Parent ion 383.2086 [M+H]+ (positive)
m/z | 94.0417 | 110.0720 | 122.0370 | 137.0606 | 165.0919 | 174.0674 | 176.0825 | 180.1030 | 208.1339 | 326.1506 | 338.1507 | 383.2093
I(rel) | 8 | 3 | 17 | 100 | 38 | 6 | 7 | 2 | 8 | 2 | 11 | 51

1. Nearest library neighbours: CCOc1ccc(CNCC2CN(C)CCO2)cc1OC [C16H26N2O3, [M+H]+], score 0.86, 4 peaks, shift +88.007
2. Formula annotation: C21H26N4O3
3. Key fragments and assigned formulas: 338.1507 C19H20N3O3+, 165.0919 C10H13O2+, 137.0606 C8H9O2+
4. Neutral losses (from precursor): C2H7N (dimethylamine or ethylamine) to 338.1507
5. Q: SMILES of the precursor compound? CCOc1ccc(CN(CC)C(=O)c2cnc3cc(C)nn3c2C)cc1OC
6. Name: N-[(4-ethoxy-3-methoxyphenyl)methyl]-N-ethyl-2,7-dimethylpyrazolo[1,5-a]pyrimidine-6-carboxamide
7. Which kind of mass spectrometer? Bruker timsTOF Pro 2
8. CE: 20/40/60 eV combined
9. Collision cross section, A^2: 189.8
